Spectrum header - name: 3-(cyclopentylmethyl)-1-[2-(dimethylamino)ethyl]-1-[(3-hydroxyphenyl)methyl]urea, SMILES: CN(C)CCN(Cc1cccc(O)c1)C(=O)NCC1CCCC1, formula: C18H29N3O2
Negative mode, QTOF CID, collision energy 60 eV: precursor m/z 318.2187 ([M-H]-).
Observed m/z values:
strong (>30%): 106.0425
medium (5-30%): 120.0449 [C7H6NO-] 193.1348 [C11H17N2O-]
